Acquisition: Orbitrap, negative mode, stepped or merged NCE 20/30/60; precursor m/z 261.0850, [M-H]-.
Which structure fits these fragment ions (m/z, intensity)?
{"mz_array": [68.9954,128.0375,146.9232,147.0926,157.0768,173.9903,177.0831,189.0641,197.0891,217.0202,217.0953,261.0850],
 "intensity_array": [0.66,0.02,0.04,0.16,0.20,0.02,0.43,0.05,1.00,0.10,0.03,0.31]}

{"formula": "C11H13F3N2O2", "smiles": "CCC(C(=O)O)n1nc(C(F)(F)F)c2c1CCC2"}
